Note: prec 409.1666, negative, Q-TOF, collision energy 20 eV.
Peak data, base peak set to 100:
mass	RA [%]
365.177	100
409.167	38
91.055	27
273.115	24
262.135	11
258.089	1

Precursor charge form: [M-H]-
Exact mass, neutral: 410.1743
Neutral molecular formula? C25H22N4O2
Annotate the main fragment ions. 365.177 C24H21N4-, 273.115 C17H13N4-, 91.055 C7H7-
What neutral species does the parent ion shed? CO2 (carbon dioxide) to 365.177
Can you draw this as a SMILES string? n1cn(C)cc1C=C1CN(Cc2ccccc2)Cc2c1nc1ccccc1c2C(=O)O
Name: 2-benzyl-4-[(1-methyl-1H-imidazol-4-yl)methylidene]-1H,2H,3H,4H-benzo[b]1,6-naphthyridine-10-carboxylic acid
